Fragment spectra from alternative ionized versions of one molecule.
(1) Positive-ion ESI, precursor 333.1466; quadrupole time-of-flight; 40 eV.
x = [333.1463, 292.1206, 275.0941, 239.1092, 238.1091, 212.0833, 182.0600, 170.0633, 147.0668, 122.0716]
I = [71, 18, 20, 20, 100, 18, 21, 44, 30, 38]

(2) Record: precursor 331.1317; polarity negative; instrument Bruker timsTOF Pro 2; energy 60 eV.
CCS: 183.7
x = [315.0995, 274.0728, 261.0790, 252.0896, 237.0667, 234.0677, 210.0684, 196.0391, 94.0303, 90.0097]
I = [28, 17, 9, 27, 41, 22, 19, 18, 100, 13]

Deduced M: 332.1393 from 333.1466 as [M+H]+; 332.1390 from 331.1317 as [M-H]-.
Formula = C18H16N6O
Fragments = from the [M-H]- precursor, 315.0995 C17H11N6O-; 252.0896 C13H10N5O-; 237.0667 C12H7N5O-; 94.0303 C5H4NO-
Smiles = Cc1nc(Nc2cccc(Oc3ccccn3)c2)c2cnn(C)c2n1
Name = 1,6-dimethyl-N-[3-(pyridin-2-yloxy)phenyl]-1H-pyrazolo[3,4-d]pyrimidin-4-amine
